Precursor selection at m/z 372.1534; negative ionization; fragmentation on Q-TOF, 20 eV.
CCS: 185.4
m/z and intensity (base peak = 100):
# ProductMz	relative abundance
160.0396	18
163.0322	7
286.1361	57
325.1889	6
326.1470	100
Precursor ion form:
[M+HCOO]-
Neutral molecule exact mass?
327.1558
What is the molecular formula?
C16H20F3N3O
Peak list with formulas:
326.1470 C16H19F3N3O-; 286.1361 C16H17FN3O-
Enter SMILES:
NC1CC12CCC(NC(=O)Cc1cnccc1C(F)(F)F)CC2
